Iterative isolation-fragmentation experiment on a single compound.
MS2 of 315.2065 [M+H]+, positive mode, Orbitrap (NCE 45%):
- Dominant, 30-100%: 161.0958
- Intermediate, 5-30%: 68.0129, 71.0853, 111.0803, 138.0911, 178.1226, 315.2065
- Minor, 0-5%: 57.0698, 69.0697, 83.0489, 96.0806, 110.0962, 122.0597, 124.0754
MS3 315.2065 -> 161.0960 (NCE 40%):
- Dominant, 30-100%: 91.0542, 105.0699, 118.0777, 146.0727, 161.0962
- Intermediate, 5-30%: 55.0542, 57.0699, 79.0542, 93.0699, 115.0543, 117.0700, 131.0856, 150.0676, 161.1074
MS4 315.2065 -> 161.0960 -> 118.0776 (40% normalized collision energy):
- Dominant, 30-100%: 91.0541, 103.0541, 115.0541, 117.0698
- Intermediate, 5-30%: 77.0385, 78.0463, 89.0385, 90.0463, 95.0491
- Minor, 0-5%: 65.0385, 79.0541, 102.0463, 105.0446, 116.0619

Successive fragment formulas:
C19H27N2O2+ -(C8H14N2O)-> C11H13O+ -(C2H3O)-> C9H10+
Question: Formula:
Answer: C19H26N2O2
Question: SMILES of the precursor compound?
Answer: C1=C(NNC(=O)c2ccc(C(C)(C)C)cc2)CC(C)(C)CC1=O
Question: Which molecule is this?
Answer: 4-tert-butyl-N'-(5,5-dimethyl-3-oxo-1-cyclohexen-1-yl)benzohydrazide
